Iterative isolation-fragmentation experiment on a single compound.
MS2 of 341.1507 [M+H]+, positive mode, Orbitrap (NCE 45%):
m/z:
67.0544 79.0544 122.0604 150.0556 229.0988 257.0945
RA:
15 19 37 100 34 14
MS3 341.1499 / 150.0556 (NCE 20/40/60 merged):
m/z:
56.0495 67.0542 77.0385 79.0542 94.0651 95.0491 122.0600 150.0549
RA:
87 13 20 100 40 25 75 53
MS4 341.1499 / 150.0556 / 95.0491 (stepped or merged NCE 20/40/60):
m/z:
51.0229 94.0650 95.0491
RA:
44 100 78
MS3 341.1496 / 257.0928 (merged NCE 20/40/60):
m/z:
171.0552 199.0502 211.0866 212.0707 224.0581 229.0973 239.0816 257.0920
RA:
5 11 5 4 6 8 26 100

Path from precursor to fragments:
C19H21N2O4+, minus C11H13NO2 gives C8H8NO2+, minus C2HNO gives C6H7O+
C19H21N2O4+, minus C5H8O gives C14H13N2O3+
Question: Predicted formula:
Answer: C19H20N2O4
Question: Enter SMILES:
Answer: CCc1cc(C(=O)Nc2ccc3c(c2)OC2(CCCC2)O3)cc(=O)[nH]1
